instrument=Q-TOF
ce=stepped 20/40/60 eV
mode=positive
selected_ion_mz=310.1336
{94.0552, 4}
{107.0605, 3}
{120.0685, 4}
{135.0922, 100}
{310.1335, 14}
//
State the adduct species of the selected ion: [M+H]+
Candidate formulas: C13H19N5O2S (+1.2 ppm), C20H20ClN (-6.8 ppm), C15H17F2N3O2 (-8.3 ppm), C7H19ClF3N7O (-9.2 ppm), C13H24FNO2S2 (+9.9 ppm); 33 CHNOPSFCl formulas within 10 ppm
State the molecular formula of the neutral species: C13H19N5O2S
Precursor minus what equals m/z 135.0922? C5H9N3O2S
Proposed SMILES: Cc1nc(S(=O)(=O)NCc2cn3c(n2)CCCC3)cn1C
